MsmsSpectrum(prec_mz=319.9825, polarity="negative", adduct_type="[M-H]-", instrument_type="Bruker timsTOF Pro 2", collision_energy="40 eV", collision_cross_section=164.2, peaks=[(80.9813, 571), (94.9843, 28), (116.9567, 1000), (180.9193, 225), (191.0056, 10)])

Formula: C11H12ClNO4S2
Rdbe: 6
Groups: methoxy, sulfonamide, furan, thiophene, aryl chloride
Smiles: COCC(NS(=O)(=O)c1ccc(Cl)s1)c1ccco1
